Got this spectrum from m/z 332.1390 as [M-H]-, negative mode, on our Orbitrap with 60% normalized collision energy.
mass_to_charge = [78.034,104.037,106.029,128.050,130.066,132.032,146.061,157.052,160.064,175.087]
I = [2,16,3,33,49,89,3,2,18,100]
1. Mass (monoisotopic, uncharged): 333.1477
2. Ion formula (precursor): C20H18N3O2-
3. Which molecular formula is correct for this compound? C20H19N3O2
4. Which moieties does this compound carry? amide; benzene ring; indole
5. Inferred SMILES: CC(C)c1nc2cc(NC(=O)Cc3c[nH]c4ccccc34)ccc2o1
